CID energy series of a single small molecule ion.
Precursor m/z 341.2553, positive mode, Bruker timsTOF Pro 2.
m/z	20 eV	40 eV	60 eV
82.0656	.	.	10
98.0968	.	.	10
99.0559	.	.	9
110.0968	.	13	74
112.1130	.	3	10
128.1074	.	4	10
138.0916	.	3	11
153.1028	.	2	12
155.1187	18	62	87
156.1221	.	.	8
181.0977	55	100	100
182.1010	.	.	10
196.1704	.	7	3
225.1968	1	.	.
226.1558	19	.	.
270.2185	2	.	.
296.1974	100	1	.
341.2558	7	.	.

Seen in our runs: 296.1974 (C15H26N3O3+) tops the low-energy scan, 181.0977 (C9H13N2O2+) tops the high-energy scan.
Adduct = [M+H]+
Fragments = 296.1974 C15H26N3O3+; 226.1558 C11H20N3O2+; 181.0977 C9H13N2O2+; 155.1187 C8H15N2O+; 153.1028 C8H13N2O+; 138.0916 C8H12NO+; 128.1074 C7H14NO+; 112.1130 C7H14N+
Formula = C17H32N4O3
Name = 1-(2-{4-[(2,6-dimethylmorpholin-4-yl)methyl]piperidin-1-yl}acetyl)-3-ethylurea
Smiles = C1CC(CN2CC(C)OC(C)C2)CCN1CC(=O)NC(=O)NCC
